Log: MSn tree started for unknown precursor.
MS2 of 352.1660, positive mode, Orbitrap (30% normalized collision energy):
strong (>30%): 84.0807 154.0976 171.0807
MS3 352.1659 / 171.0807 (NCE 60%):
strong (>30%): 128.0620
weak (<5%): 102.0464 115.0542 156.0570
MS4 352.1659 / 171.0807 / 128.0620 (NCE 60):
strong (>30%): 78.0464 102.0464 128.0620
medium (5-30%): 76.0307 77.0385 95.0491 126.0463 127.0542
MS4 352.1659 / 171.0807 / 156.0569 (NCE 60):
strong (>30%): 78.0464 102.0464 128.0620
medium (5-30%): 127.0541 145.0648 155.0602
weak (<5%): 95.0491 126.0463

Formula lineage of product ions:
C20H22N3O3+, minus C8H11N3O2 gives C12H11O+, minus C2H3O gives C10H8+
C20H22N3O3+, minus C8H11N3O2 gives C12H11O+, minus CH3 gives C11H8O+
Adduct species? [M+H]+
Anyone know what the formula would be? C20H21N3O3
In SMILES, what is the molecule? COc1ccc2cccc(CC(=O)N3CCCCC3c3ncon3)c2c1
